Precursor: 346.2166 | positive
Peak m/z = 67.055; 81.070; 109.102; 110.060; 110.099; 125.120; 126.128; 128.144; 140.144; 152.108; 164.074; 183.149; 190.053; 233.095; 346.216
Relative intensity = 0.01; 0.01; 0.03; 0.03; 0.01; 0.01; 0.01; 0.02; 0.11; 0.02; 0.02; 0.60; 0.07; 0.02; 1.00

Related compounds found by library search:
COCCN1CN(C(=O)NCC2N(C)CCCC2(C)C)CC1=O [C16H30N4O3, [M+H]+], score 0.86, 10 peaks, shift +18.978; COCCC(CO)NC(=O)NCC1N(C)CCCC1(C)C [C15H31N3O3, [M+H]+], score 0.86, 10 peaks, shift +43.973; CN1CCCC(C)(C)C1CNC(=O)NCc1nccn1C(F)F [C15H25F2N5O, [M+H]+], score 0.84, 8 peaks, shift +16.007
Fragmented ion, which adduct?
[M+H]+
Neutral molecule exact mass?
345.2086
Identify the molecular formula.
C16H31N3O3S
Assign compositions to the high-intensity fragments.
190.053 C7H12NO3S+, 183.149 C10H19N2O+, 140.144 C9H18N+, 109.102 C8H13+
Which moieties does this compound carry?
sulfone, tertiary amine, urea, piperidine
Predicted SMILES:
CC1CN(C(=O)NCC2N(C)CCCC2(C)C)CCS(=O)(=O)C1
MS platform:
Bruker timsTOF Pro 2
Energy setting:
20/40/60 eV combined
CCS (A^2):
177.6
